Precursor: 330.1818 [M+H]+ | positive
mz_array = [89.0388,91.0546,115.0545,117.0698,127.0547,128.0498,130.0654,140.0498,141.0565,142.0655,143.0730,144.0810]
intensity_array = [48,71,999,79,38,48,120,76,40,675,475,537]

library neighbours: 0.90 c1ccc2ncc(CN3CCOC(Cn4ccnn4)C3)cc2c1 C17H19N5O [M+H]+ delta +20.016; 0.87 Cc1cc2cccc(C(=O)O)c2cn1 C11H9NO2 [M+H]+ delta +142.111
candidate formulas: C11H29ClN5O2P (-0.7 ppm), C13H26F3N3OS (-1.0 ppm), C18H23N3O3 (+1.8 ppm), C18H23F4N (-6.5 ppm); 36 CHNOPSFCl formulas within 10 ppm
formula: C18H23N3O3
smiles: COC(OC)C(=O)N1CCN(Cc2cnc3ccccc3c2)CC1
instrument: Bruker timsTOF Pro 2
collision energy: 60 eV
ccs: 182.9
